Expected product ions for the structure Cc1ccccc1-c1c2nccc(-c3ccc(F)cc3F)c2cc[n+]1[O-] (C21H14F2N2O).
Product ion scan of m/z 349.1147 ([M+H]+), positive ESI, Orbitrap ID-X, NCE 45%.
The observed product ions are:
317.088,20 "C20H11F2N2+"; 331.104,100 "C21H13F2N2+"; 332.112,38 "C21H14F2N2+"; 349.114,24 "C21H15F2N2O+"
